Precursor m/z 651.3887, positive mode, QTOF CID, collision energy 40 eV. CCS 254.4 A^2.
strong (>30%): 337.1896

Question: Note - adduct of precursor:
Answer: [2M+Na]+
Question: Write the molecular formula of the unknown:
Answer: C19H26N2O2
